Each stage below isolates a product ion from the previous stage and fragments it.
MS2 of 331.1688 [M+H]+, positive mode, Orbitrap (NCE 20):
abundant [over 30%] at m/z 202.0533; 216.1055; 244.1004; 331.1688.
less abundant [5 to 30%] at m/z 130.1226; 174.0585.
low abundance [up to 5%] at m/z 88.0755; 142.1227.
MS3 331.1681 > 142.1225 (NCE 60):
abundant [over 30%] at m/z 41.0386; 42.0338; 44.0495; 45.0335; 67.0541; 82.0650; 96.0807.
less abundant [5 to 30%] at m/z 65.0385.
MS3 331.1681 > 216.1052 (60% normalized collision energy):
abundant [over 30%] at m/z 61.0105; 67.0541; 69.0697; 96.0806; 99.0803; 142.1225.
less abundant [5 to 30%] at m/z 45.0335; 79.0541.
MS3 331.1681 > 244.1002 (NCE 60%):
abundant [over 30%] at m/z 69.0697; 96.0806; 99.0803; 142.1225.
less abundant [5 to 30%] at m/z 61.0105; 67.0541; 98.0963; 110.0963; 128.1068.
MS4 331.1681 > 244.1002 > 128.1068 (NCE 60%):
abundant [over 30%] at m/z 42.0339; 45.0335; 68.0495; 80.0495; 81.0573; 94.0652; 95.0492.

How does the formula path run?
C15H27N2O4S+ -(C7H11NO3S)-> C8H16NO+
C15H27N2O4S+ -(C5H9NO2)-> C10H18NO2S+
C15H27N2O4S+ -(C4H9NO)-> C11H18NO3S+ -(C4H4O2S)-> C7H14NO+
Which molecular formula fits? C15H26N2O4S
Report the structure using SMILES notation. COC1CN(C(=O)CSCC(=O)N2CCOCC2)CCC1C
